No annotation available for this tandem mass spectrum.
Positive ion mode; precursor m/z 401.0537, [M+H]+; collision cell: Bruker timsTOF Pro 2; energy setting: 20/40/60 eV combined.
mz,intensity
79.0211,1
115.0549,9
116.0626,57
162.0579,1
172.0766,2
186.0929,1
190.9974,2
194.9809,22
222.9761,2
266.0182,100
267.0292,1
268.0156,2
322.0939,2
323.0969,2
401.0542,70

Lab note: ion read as [M+H]+, so M = 401.0537 - 1.0073 = 400.0464 Da.
Elemental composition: C16H21BrN2O3S, +2.0 ppm, RDBE 7.
Fragment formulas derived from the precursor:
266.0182 C12H13BrNO+, loss of C4H9NO2S
194.9809 C9H8Br+, loss of C7H14N2O3S
116.0626 C9H8+, loss of C7H14BrN2O3S
115.0549 C9H7+, loss of C7H15BrN2O3S
Solution: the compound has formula C16H21BrN2O3S and SMILES O=C(NCCN1CCS(=O)(=O)CC1)C1(c2ccccc2Br)CC1.
